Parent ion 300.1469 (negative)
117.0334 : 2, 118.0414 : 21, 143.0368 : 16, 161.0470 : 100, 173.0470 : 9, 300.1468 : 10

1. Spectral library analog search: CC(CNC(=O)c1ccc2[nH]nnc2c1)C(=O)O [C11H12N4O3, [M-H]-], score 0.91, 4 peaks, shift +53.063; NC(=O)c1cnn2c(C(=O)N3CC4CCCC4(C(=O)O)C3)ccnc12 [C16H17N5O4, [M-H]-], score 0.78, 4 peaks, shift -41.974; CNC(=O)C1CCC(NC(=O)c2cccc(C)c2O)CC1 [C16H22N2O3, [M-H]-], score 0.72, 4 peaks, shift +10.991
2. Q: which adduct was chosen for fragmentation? [M-H]-
3. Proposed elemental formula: C15H19N5O2
4. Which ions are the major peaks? 161.0470 C7H5N4O-, 143.0368 C7H3N4-, 118.0414 C6H4N3-
5. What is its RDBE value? 9
6. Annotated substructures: amide; pyridine; piperidine; pyrazole
7. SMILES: O=C(NCCC(=O)N1CCCCC1)c1cnc2[nH]ncc2c1
8. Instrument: Bruker timsTOF Pro 2
9. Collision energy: 40 eV
10. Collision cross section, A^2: 174.8
